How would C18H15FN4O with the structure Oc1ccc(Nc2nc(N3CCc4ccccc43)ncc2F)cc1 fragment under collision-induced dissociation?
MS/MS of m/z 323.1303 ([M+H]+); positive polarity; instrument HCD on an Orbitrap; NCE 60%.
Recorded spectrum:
* 323.1306 <50>
* 321.1148 <41>
* 308.1070 <69>
* 307.0993 <58>
* 200.0621 <29>
* 187.0669 <27>
* 179.0618 <74>
* 152.0508 <33>
* 146.0601 <100>
* 145.0762 <48>
* 132.0445 <32>
* 128.0496 <88>
* 120.0445 <31>
* 119.0731 <27>
* 118.0652 <53>
* 109.0523 <36>
